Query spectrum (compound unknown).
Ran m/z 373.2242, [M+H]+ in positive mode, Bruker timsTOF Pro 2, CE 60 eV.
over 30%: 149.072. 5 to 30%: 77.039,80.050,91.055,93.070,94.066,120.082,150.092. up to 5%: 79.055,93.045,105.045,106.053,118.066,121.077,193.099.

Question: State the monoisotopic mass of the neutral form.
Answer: 372.2161
Question: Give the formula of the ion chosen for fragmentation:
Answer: C20H29N4O3+
Question: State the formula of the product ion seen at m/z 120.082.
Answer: C8H10N+
Question: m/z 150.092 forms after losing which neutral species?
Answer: C11H17N3O2
Question: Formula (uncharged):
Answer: C20H28N4O3
Question: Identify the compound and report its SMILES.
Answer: COc1c(C)cnc(CN(C)C(=O)c2c3c(nn2C)C(C)OC(C)C3)c1C
